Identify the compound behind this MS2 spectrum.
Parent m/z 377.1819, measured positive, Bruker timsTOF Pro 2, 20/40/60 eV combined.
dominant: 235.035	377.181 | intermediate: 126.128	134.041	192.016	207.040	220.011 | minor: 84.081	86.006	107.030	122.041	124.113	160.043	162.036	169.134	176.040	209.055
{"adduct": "[M+H]+", "fragments": "235.035 C11H8FN2OS+; 220.011 C10H5FN2OS+; 207.040 C10H8FN2S+; 192.016 C9H5FN2S+; 169.134 C9H17N2O+; 126.128 C8H16N+", "formula": "C19H25FN4OS", "groups": "amide, tertiary amine, thioether, benzene ring, piperidine, imidazole, aryl fluoride", "smiles": "N(C(=O)c1cnc(SC)n1-c1ccc(F)cc1)C1CCN(CCC)CC1"}
